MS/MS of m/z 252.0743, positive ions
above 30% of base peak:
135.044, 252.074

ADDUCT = [M+Na]+
CANDIDATE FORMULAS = C12H11N3O2 (-0.2 ppm), C9H15ClF3N (+2.5 ppm), C7H12ClN7 (+3.5 ppm), C7H14F3N3S (-4.3 ppm); 5 CHNOPSFCl formulas within 5 ppm
FORMULA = C12H11N3O2
CLASS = Organoheterocyclic compounds > Pyridines and derivatives
NP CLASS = Alkaloids / Nicotinic acid alkaloids / Pyridine alkaloids
GROUPS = methoxy, pyridine
NAME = (E)-4-Methoxy(2,2'-bipyridine)-6-carboxaldehyde oxime
SMILES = COc1cc(C=NO)nc(-c2ccccn2)c1
MAIN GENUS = Streptomyces
INSTRUMENT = Orbitrap ID-X
COLLISION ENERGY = NCE 30
